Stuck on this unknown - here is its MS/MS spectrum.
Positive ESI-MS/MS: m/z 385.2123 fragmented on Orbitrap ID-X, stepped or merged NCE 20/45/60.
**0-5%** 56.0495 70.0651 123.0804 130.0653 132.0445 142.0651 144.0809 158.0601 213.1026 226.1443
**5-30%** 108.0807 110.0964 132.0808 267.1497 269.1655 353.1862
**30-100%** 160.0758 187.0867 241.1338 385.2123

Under [M+H]+, neutral M equals 385.2123 - 1.0073 = 384.2050 Da.
Candidate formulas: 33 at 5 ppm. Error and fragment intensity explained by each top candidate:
C22H28N2O4 +0.3 ppm, 100%
C20H30F2N2OS +0.9 ppm, 61%
C15H28N8O2S -1.5 ppm, 63%
C16H29N6O3P +3.0 ppm, 65%
C15H25FN8O3 +4.3 ppm, 65%
We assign C22H28N2O4, which fits the MS/MS peaks best (+0.3 ppm; RDBE = 10).
Sub-formulas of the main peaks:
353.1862 C21H25N2O3+, loss of methanol (CH4O)
267.1497 C17H19N2O+, loss of C5H10O3
241.1338 C15H17N2O+, loss of C7H12O3
187.0867 C11H11N2O+, loss of C11H18O3
160.0758 C10H10NO+, loss of C12H19NO3
132.0808 C9H10N+, loss of C13H19NO4
110.0964 C7H12N+, loss of C15H17NO4
Pieces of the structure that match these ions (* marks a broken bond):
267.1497 *C1CC2N(CCC23C(=O)Nc2ccccc23)CC1CC
187.0867 *C1N(*)CCC12C(=O)Nc1ccccc12
160.0758 *CCC1(*)C(=O)Nc2ccccc21
Compound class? Indolizidines
In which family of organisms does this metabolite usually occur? Rubiaceae
ID: C1C(CC)C(C(=COC)C(=O)OC)CC2N1CCC21C(=O)Nc2ccccc21  FORMULA: C22H28N2O4
